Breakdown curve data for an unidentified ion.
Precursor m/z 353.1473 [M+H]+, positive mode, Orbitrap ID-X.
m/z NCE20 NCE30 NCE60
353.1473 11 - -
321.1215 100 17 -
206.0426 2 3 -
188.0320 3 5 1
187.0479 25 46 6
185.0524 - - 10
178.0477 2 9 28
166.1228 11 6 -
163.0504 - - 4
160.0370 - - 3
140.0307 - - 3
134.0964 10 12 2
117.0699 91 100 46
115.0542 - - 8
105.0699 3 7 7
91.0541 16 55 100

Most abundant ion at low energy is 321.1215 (C17H16F3N2O+); at high energy it is 91.0541 (C7H7+).
Q: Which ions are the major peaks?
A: 321.1215 C17H16F3N2O+; 187.0479 C8H6F3N2+; 185.0524 C8H7F2N2O+; 166.1228 C10H16NO+; 134.0964 C9H12N+; 117.0699 C9H9+; 91.0541 C7H7+
Q: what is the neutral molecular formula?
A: C18H19F3N2O2
Q: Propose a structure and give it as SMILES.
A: COCC(Cc1ccccc1)NC(=O)Cc1cccc(C(F)(F)F)n1
